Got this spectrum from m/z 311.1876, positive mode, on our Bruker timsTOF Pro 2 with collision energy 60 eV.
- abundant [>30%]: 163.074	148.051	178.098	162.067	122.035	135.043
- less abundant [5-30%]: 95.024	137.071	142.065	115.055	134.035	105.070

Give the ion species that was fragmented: [M+H]+. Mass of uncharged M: 310.1794. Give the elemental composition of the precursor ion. C18H23N4O+. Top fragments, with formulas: 178.098 C9H12N3O+, 163.074 C8H9N3O+, 148.051 C7H6N3O+. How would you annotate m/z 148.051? C7H6N3O+. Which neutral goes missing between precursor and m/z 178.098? C9H11N. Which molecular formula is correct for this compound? C18H22N4O. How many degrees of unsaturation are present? 10. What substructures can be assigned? urea, benzene ring, pyrimidine. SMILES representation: CC(C)(C)c1ncc(NC(=O)N2CCc3ccccc3C2)cn1. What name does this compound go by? N-(2-tert-butylpyrimidin-5-yl)-1,2,3,4-tetrahydroisoquinoline-2-carboxamide.
